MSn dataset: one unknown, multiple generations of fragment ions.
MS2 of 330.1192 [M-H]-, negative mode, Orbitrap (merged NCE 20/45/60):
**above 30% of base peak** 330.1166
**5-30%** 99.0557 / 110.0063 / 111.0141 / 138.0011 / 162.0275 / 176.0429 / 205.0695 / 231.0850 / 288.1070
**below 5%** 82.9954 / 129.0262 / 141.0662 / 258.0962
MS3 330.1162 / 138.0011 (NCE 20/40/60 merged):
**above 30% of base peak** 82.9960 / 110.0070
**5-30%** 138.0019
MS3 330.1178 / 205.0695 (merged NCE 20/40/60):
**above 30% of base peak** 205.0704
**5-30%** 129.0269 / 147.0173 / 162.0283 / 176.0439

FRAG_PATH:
C13H15F3N5O2-, minus C6H7NO2 gives C7H8F3N4-
FORMULA	C13H16F3N5O2
SMILES	CC(=O)NCC(=O)N1CCN(c2cc(C(F)(F)F)ncn2)CC1
